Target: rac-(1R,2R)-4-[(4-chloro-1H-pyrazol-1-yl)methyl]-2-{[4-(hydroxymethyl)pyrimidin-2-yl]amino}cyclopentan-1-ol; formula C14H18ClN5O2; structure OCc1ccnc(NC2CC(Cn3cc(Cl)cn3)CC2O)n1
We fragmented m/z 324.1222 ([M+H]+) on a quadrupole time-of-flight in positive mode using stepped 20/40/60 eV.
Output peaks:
(324.1222,100),(306.1128,82),(79.0540,70),(204.1131,63),(77.0379,45),(81.0443,34),(126.0664,32),(108.0564,19),(174.1015,11),(146.0732,8),(171.0780,7),(80.0489,7),(103.0053,7),(181.0526,6),(121.0751,6),(96.0547,5),(186.0961,4),(185.0940,4),(222.1249,4)
